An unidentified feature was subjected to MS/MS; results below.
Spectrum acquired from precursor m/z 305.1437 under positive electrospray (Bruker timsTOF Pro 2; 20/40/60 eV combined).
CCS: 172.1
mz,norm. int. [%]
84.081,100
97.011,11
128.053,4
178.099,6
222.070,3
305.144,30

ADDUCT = [M+H]+
NEUTRAL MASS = 304.1358
PRECURSOR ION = C15H21N4OS+
FRAGMENTS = 178.099 C9H12N3O+; 128.053 C6H10NS+; 97.011 C5H5S+; 84.081 C5H10N+
DIAGNOSTIC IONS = 84.081 = tetrahydropyridinium (piperidine type)
FORMULA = C15H20N4OS
RDBE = 8
GROUPS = amide; secondary amine; piperidine; thiophene; pyrazole
SMILES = CN(Cc1ccsc1)C(=O)c1ccn(C2CCCNC2)n1
